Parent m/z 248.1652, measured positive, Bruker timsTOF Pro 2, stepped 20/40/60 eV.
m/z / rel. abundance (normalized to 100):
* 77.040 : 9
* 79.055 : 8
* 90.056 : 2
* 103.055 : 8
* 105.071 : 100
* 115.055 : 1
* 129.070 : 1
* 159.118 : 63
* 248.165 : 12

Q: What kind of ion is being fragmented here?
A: [M+H]+
Q: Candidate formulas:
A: C8H21N7S (0.0 ppm), C12H22FNO3 (-1.8 ppm), C15H21NO2 (+2.8 ppm); 5 CHNOPSFCl formulas within 10 ppm
Q: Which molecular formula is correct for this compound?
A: C15H21NO2
Q: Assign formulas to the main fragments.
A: 159.118 C12H15+; 105.071 C8H9+; 77.040 C6H5+
Q: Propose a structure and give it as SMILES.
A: Cc1ccc(C2CCCC2N(C)CC(=O)O)cc1
